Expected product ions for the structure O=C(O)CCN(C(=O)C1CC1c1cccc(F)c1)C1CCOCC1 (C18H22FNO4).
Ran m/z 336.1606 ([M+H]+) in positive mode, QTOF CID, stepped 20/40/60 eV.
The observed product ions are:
• 163.0560|100 = C10H8FO+
• 174.1129|74 = C8H16NO3+
• 145.0455|67 = C10H6F+
• 135.0611|46 = C9H8F+
• 115.0551|28
• 109.0457|16 = C7H6F+
• 133.0455|15 = C9H6F+
• 114.0921|13 = C6H12NO+
• 318.1514|13 = C18H21FNO3+
• 336.1610|12 = C18H23FNO4+
• 252.1034|9 = C13H15FNO3+
• 125.0392|8
• 234.0932|8 = C13H13FNO2+
• 173.0515|7
• 276.1399|4 = C16H19FNO2+
• 102.0556|3 = C4H8NO2+
CCS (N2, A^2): 179.1
